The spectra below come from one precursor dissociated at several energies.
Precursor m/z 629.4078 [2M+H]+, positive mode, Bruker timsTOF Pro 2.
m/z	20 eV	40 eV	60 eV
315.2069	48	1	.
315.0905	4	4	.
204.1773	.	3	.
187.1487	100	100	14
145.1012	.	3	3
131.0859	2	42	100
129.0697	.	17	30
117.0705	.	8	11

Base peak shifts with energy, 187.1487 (C14H19+) first, then 131.0859 (C10H11+) at the top of the ramp.
Fragments	315.2069 C19H27N2O2+; 187.1487 C14H19+; 131.0859 C10H11+; 129.0697 C10H9+; 117.0705 C9H9+
Formula	C19H26N2O2
Name	N-{cyclopropyl[4-(2-methylpropyl)phenyl]methyl}-5-oxopyrrolidine-2-carboxamide
Smiles	CC(C)Cc1ccc(C(NC(=O)C2CCC(=O)N2)C2CC2)cc1
